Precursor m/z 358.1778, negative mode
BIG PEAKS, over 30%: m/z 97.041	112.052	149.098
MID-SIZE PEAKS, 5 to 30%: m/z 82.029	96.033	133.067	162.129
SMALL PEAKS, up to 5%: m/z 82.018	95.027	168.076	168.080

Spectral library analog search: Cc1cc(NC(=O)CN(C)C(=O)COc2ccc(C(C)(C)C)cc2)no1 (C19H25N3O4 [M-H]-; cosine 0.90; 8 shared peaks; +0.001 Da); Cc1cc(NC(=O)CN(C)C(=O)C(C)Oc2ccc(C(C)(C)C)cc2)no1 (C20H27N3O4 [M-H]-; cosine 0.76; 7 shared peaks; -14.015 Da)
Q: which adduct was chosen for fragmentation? [M-H]-
Neutral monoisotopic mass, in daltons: 359.1845
State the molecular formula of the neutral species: C19H25N3O4
Precursor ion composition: C19H24N3O4-
Translate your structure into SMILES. Cc1cc(NC(=O)CN(C)C(=O)COc2ccc(C(C)C)c(C)c2)no1
Instrument: Bruker timsTOF Pro 2
Energy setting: 60 eV
CCS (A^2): 194.9
